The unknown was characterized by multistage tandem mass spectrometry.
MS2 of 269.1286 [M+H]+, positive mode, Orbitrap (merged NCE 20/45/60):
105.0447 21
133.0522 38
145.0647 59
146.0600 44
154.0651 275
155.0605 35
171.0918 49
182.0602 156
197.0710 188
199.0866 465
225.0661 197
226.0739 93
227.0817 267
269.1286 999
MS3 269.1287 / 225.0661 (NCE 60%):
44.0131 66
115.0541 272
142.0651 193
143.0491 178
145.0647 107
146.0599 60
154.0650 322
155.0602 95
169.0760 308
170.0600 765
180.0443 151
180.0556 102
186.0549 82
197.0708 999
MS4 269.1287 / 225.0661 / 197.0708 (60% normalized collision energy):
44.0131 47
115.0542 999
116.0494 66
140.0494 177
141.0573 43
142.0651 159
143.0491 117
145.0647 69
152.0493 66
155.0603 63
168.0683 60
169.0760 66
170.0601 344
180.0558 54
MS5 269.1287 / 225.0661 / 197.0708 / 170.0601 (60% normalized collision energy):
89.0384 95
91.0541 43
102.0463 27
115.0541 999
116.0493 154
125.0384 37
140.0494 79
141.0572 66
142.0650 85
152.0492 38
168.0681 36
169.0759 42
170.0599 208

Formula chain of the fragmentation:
C16H17N2O2+, minus C3H8 gives C13H9N2O2+, minus CO gives C12H9N2O+, minus CHN gives C11H8NO+
Which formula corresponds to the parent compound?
C16H16N2O2
Suggested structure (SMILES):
c1cccc(OC(C)C)c1-c1cnc2c(c1)CC(=O)N2
